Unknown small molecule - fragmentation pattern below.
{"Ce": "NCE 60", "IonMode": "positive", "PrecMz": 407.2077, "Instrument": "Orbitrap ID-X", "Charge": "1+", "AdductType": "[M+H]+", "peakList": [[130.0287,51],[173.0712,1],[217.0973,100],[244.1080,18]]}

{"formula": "C23H26N4O3", "smiles": "C1CN(c2nn(CC(=O)Nc3c(C)cccc3CC)c(=O)c3ccccc23)CCO1", "name": "N-(2-ETHYL-6-METHYLPHENYL)-2-[4-(MORPHOLIN-4-YL)-1-OXO-1,2-DIHYDROPHTHALAZIN-2-YL]ACETAMIDE"}
